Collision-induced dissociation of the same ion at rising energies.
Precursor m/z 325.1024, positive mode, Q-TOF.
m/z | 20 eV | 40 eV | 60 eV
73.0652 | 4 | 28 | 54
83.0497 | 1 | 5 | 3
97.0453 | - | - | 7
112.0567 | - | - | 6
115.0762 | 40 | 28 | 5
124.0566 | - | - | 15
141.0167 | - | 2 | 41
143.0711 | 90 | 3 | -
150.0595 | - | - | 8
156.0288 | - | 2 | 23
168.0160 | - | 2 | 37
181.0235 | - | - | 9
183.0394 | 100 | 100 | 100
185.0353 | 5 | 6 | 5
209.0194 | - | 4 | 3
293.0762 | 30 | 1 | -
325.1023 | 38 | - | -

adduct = [M+H]+
fragments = 293.0762 C14H14FN2O2S+, 183.0394 C8H8FN2S+, 168.0160 C7H5FN2S+, 143.0711 C7H11O3+, 115.0762 C6H11O2+, 73.0652 C4H9O+
formula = C15H17FN2O3S
smiles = COC(=O)CC(C)CC(=O)Nc1nc2c(C)c(F)ccc2s1
